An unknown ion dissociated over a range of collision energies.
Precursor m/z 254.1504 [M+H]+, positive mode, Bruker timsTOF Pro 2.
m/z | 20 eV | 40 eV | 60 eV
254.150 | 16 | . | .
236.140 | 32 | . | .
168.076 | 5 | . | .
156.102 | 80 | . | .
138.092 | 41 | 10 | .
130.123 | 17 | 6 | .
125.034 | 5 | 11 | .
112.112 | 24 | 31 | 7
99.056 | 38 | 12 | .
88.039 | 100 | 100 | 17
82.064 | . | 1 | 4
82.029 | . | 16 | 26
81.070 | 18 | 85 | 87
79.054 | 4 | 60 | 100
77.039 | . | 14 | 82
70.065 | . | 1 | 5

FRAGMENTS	236.140 C12H18N3O2+; 156.102 C8H14NO2+; 138.092 C8H12NO+; 130.123 C7H16NO+; 125.034 C5H5N2O2+; 112.112 C7H14N+; 99.056 C4H7N2O+; 82.029 C4H4NO+
FORMULA	C12H19N3O3
SMILES	CN(CC1CCCC1O)C(=O)NCc1ccon1
NAME	3-[(2-hydroxycyclopentyl)methyl]-3-methyl-1-[(1,2-oxazol-3-yl)methyl]urea
